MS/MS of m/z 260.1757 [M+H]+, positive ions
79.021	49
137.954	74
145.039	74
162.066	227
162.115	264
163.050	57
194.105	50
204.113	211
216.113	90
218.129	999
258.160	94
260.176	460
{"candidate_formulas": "C15H21N3O (-0.1 ppm), C12H22FN3O2 (-4.6 ppm), C10H21F4N3 (+4.9 ppm)", "formula": "C15H21N3O", "smiles": "N1(c2cc(C(=O)N3CC(C)C3)ccn2)CCC(C)C1", "instrument": "Orbitrap ID-X", "collision_energy": "NCE 45%"}
